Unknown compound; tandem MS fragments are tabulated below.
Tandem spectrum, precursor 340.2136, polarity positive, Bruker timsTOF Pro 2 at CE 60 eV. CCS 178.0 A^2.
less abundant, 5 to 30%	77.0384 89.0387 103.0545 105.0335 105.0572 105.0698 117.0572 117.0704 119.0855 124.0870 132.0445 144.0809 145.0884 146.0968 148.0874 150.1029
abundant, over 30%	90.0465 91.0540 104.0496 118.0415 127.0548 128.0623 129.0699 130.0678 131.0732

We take [M+H]+, so the intact neutral weighs 340.2136 - 1.0073 = 339.2063 Da.
Only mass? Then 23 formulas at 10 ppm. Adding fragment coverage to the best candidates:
C19H25N5O +1.2 ppm, 95%
C16H26FN5O2 -2.2 ppm, 90%
C16H29N5OS -8.7 ppm, 95%
C19H30FNOS +9.2 ppm, 92%
Equal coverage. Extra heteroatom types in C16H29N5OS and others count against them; C19H25N5O stands (+1.2 ppm, RDBE 10).
Assigned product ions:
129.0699 C10H9+, loss of C9H17N5O
128.0623 C10H8+, loss of C9H18N5O
118.0415 C6H4N3+, loss of C13H22N2O
91.0540 C7H7+, loss of C12H19N5O; benzyl/tropylium
90.0465 C7H6+, loss of C12H20N5O
Each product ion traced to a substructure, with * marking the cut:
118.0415 *c1nc2n(n1)CC(*)CC2
91.0540 *Cc1ccc(*)cc1
90.0465 *Cc1ccc(*)cc1
The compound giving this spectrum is N-cyclopropyl-4-[({2-ethyl-5H,6H,7H,8H-[1,2,4]triazolo[1,5-a]pyridin-6-yl}amino)methyl]benzamide, C19H25N5O, SMILES CCc1nc2n(n1)CC(NCc1ccc(C(=O)NC3CC3)cc1)CC2.
